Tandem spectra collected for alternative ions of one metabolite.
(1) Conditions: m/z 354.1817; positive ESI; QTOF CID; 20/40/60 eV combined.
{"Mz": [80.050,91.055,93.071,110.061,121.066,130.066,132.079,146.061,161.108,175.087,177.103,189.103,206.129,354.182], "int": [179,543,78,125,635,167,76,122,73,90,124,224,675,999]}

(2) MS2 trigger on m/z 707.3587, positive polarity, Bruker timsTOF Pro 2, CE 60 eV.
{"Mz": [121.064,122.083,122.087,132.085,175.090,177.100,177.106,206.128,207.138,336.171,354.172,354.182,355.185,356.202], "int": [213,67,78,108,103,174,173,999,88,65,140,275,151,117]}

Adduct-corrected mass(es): 353.1744 from 354.1817 as [M+H]+; 353.1757 from 707.3587 as [2M+H]+.
FORMULA: C20H23N3O3
FRAGMENTS: from the [M+H]+ precursor, 206.129 C11H16N3O+, 189.103 C11H13N2O+, 121.066 C8H9O+, 91.055 C7H7+, 80.050 C5H6N+
SMILES: COc1ccccc1CC(=O)NCC1CC(=O)N(C)C1c1ccncc1
